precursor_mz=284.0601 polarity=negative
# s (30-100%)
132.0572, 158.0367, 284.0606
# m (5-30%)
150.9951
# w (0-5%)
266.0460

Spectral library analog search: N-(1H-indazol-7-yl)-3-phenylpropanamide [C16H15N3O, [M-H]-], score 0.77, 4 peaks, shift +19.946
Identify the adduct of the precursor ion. [M-H]-
Q: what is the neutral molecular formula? C15H12ClN3O
What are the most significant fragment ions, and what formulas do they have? 158.0367 C8H4N3O-, 150.9951 C8H4ClO-, 132.0572 C7H6N3-
Top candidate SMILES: C(=O)(Cc1ccc(Cl)cc1)Nc1nc2ccccc2[nH]1
MS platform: Bruker timsTOF Pro 2
Which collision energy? 20 eV
Collision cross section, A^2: 169.2
